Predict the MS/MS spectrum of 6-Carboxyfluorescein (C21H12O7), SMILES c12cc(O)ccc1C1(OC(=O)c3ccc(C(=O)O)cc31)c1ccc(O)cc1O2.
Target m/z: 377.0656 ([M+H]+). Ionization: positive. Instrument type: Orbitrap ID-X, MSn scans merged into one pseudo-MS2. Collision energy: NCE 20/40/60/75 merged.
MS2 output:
377.0655 = 80
287.0706 = 17
259.0755 = 43
258.0677 = 41
231.0806 = 32
230.0728 = 20
215.0857 = 33
213.0699 = 100
211.0543 = 30
202.0777 = 85
201.0700 = 22
200.0621 = 49
